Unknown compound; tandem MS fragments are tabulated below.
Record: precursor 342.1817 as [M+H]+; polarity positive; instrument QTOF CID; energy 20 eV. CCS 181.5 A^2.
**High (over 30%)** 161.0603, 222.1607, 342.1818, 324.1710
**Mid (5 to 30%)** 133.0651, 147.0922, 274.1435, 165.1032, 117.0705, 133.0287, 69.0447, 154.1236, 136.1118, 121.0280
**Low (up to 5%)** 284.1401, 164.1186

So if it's [M+H]+, the molecule itself is 342.1817 - 1.0073 = 341.1744 Da.
Candidate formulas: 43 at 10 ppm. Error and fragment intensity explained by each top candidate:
C19H23N3O3 +1.4 ppm, 100%
C12H20FN9O2 +5.9 ppm, 100%
C17H22F3N3O +8.6 ppm, 100%
C15H19N9O +9.3 ppm, 100%
Peak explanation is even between C19H23N3O3 and C15H19N9O. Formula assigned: C19H23N3O3 (+1.4 ppm, RDBE 10).
Proposed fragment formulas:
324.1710 C19H22N3O2+, loss of water (H2O)
274.1435 C16H20NO3+, loss of C3H4N2
165.1032 C9H13N2O+, loss of C10H11NO2
161.0603 C10H9O2+, loss of C9H15N3O
147.0922 C9H11N2+, loss of C10H13NO3
133.0651 C9H9O+, loss of C10H15N3O2
133.0287 C8H5O2+, loss of C11H19N3O
117.0705 C9H9+, loss of C10H15N3O3
69.0447 C3H5N2+, loss of C16H19NO3
Our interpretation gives rac-2-cyclopropoxy-N-[(1R,2R)-2-hydroxy-4-[(1H-pyrazol-1-yl)methyl]cyclopentyl]benzamide (C19H23N3O3): O=C(NC1CC(Cn2cccn2)CC1O)c1ccccc1OC1CC1
